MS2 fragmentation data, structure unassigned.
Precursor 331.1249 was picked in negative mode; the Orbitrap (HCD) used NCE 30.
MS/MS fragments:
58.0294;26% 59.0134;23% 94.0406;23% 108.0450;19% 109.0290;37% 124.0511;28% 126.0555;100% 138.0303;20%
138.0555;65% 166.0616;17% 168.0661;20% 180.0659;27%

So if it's [M-H]-, the molecule itself is 331.1249 + 1.0073 = 332.1322 Da.
33 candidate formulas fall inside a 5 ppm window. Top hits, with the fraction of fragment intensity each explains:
C13H21FN4O3S +1.0 ppm, 100%
C12H20N4O7 -3.1 ppm, 100%
C8H16F4N8O2 -3.2 ppm, 79%
C16H20N4O2S +4.5 ppm, 88%
Candidate C12H20N4O7 preferred (-3.1 ppm, RDBE 5); candidates such as C13H21FN4O3S achieve the same coverage only with more heteroatom kinds.
Assigned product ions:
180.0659 C9H10NO3-, loss of C3H9N3O4
138.0555 C7H8NO2-, loss of C5H11N3O5
138.0303 C5H4N3O2-, loss of C7H15NO5
126.0555 C6H8NO2-, loss of C6H11N3O5
124.0511 C5H6N3O-, loss of C7H13NO6
109.0290 C6H5O2-, loss of C6H14N4O5
94.0406 C4H4N3-, loss of C8H15NO7
59.0134 C2H3O2-, loss of C10H16N4O5; acetate or sugar cross-ring ion
58.0294 C2H4NO-, loss of C10H15N3O6
Fragment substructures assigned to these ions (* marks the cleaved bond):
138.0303 *C(=CC(*)N=C(N)N)C(=O)O
59.0134 *C(O)CO
58.0294 *NC(C)=O
State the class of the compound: Organic acids and derivatives > Carboxylic acids and derivatives > Carboxylic acid derivatives
What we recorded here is Zanamivir, with formula C12H20N4O7 and SMILES CC(=O)NC1C(N=C(N)N)C=C(C(=O)O)OC1C(O)C(O)CO.
Configuration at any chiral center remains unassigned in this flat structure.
